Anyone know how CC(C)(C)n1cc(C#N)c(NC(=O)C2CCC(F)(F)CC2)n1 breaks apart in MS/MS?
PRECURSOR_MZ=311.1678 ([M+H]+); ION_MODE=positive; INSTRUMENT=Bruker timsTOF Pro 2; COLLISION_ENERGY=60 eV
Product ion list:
77.0391,292[C6H5+] 79.0547,591[C6H7+] 82.0407,25 92.0247,22[C4H2N3+] 97.0452,22[C6H6F+] 99.0609,670[C6H8F+]
109.0512,999[C4H5N4+] 119.0354,26[C5H3N4+] 121.0513,79[C5H5N4+] 135.0300,30[C5H3N4O+] 145.0514,71[C7H5N4+] 172.0752,39
Collision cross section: 179.9
